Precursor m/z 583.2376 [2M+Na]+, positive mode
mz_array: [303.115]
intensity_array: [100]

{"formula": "C14H20N2O2S", "instrument": "Bruker timsTOF Pro 2", "collision_energy": "20 eV", "ccs": "230.9"}
